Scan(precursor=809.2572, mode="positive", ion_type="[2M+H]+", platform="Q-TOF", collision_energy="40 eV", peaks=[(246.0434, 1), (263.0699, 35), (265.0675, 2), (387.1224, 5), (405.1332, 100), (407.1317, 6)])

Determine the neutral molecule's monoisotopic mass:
404.1251
State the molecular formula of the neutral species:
C19H21ClN4O4
Total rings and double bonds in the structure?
11
Q: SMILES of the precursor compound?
O=C(O)CC1(NC(=O)c2nc(C3CC3)n(-c3ccccc3Cl)n2)CCOCC1
